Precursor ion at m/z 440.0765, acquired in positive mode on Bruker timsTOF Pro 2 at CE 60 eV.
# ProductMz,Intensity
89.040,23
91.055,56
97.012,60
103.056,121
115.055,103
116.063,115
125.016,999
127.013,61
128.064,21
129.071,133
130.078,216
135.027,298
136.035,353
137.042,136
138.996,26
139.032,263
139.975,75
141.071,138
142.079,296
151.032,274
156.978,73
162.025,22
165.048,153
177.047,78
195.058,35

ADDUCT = [M+H]+
NEUTRAL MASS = 439.0679
PRECURSOR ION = C20H23ClNO4S2+
FRAGMENTS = 165.048 C10H10Cl+; 151.032 C9H8Cl+; 142.079 C11H10+; 139.032 C8H8Cl+; 136.035 C8H8S+; 135.027 C8H7S+; 130.078 C10H10+; 125.016 C7H6Cl+
DIAGNOSTIC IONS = 125.016 = chlorobenzyl
FORMULA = C20H22ClNO4S2
RDBE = 10
GROUPS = amide; sulfone; benzene ring; thiophene; aryl chloride
SMILES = CC1CC(NC(=O)C2(c3ccccc3Cl)CCOCC2)c2ccsc2S1(=O)=O
